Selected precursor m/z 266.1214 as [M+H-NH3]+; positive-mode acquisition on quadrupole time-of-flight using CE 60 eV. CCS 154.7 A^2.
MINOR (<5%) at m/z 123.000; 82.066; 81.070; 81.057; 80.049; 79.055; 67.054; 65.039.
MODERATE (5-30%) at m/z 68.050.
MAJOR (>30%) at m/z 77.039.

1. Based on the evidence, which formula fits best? C14H22N2O2S
2. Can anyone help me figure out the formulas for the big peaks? 82.066 C5H8N+; 77.039 C6H5+; 68.050 C4H6N+; 67.054 C5H7+
3. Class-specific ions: 77.039 = phenyl
4. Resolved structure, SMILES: NC1(CNS(=O)(=O)c2ccccc2)CCCCCC1
